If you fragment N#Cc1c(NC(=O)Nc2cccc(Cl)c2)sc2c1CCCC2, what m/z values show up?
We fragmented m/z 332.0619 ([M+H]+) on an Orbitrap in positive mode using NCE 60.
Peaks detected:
mass/charge	rel. int.	Annotation
83.990	390
125.015	503	C7H6Cl+
126.000	488
128.026	537	C6H7ClN+
137.016	999	C6H5N2S+
146.083	402
179.063	609	C9H11N2S+
